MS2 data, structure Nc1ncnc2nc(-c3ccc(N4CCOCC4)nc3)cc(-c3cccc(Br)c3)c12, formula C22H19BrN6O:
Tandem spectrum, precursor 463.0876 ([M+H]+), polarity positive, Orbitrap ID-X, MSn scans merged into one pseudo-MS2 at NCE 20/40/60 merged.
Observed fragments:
S (> 30 %): 463.0871 [C22H20BrN6O+]
M (5–30 %): 283.0982 [C18H11N4+],295.0977,309.1133,339.1236,402.0347 [C20H13BrN5+],436.0763,446.0606 [C22H17BrN5O+]
